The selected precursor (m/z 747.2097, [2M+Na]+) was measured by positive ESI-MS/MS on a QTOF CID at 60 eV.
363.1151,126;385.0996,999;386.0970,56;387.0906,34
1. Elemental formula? C18H19FN2O3S
